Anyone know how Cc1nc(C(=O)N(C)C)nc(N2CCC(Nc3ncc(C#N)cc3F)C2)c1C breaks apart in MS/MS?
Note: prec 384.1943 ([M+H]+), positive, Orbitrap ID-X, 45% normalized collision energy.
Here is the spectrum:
strong (>30%): 190.0774 [C10H9FN3+]
medium (5-30%): 140.0815 162.0462 [C8H5FN3+] 163.0977 [C8H11N4+] 173.0509 [C10H6FN2+] 174.1026 [C10H12N3+] 176.1056 195.1241 [C9H15N4O+] 247.1558 [C13H19N4O+] 283.1115 [C14H12FN6+] 311.1421 [C16H16FN6+] 384.1960 [C19H23FN7O+]
weak (<5%): 189.1131 [C10H13N4+] 192.1132 [C10H14N3O+] 207.1234 [C10H15N4O+] 291.1364
